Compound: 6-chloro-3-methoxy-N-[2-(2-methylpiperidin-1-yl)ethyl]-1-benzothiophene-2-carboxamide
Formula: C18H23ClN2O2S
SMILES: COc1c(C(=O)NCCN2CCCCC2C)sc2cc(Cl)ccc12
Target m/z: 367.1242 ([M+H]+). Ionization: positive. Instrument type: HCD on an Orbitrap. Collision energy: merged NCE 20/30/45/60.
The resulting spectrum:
100.112 = 5%; 208.970 = 13%; 209.954 = 7%; 224.977 = 10%; 252.996 = 82%;
268.019 = 100%; 367.124 = 69%
